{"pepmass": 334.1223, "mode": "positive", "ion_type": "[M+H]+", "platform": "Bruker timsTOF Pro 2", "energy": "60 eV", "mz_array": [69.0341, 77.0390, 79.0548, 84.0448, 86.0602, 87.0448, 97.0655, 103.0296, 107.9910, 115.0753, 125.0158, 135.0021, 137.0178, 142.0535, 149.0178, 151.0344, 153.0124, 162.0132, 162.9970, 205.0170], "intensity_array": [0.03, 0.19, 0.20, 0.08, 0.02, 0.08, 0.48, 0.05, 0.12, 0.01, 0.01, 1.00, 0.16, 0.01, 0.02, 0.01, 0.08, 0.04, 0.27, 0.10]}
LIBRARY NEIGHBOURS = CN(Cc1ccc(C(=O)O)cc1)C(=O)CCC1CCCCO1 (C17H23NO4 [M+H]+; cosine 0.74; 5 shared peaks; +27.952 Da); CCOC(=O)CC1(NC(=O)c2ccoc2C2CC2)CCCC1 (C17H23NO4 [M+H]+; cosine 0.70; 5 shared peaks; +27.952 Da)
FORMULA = C16H19N3O3S
PRECURSOR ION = C16H20N3O3S+
FRAGMENTS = 162.9970 C7H3N2OS+, 135.0021 C6H3N2S+, 97.0655 C6H9O+, 79.0548 C6H7+, 77.0390 C6H5+
SMILES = CC1CN(C(=O)c2nc3cccnc3s2)CC2(CCCOC2)O1
